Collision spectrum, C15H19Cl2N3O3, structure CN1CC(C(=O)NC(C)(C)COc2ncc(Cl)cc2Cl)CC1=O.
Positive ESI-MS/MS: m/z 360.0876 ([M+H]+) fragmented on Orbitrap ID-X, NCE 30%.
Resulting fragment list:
DOMINANT (over 30%): 154.086 [C8H12NO2+]; 197.128 [C10H17N2O2+]
INTERMEDIATE (5 to 30%): 44.049 [C2H6N+]
MINOR (up to 5%): 100.039 [C4H6NO2+]; 125.071 [C6H9N2O+]; 218.063
